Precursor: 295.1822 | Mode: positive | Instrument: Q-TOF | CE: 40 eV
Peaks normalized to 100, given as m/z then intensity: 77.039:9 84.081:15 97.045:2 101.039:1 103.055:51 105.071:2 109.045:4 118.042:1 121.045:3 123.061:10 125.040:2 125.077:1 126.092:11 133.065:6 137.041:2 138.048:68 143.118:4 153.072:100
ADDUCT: [M+H]+
FRAGMENTS: 153.072 C9H10FO+, 143.118 C7H15N2O+, 138.048 C8H7FO+, 126.092 C7H12NO+, 123.061 C8H8F+, 109.045 C7H6F+, 84.081 C5H10N+
FORMULA: C16H23FN2O2
GROUPS: amide, methoxy, secondary amine, benzene ring, piperidine, aryl fluoride
SMILES: COc1ccc(F)cc1C(C)NC1CCN(C(C)=O)CC1
NAME: 1-(4-{[1-(5-fluoro-2-methoxyphenyl)ethyl]amino}piperidin-1-yl)ethan-1-one
